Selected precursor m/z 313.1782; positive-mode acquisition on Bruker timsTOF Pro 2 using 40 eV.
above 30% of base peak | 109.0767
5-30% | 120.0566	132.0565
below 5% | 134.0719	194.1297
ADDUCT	[M+H]+
NEUTRAL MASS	312.1699
PRECURSOR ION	C16H21N6O+
FRAGMENTS	132.0565 C7H6N3+; 120.0566 C6H6N3+; 109.0767 C6H9N2+
FORMULA	C16H20N6O
RDBE	10
GROUPS	tertiary amine; morpholine; imidazole; pyrazole
SMILES	[nH]1nc(C)c(C2COCCN2Cc2cnc3cnccn23)c1C
